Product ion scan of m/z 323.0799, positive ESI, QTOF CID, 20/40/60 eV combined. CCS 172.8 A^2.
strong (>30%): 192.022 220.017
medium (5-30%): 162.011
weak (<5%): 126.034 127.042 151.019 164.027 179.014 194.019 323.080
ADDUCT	[M+H]+
PRECURSOR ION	C15H16ClN2O4+
FRAGMENTS	220.017 C11H7ClNO2+; 192.022 C10H7ClNO+; 162.011 C9H5ClN+; 127.042 C9H5N+; 126.034 C9H4N+
FORMULA	C15H15ClN2O4
GROUPS	carboxylic acid, amide, benzene ring, pyridine, aryl chloride
SMILES	C(=O)(O)C(CC)NC(=O)COc1ccc(Cl)c2cccnc12
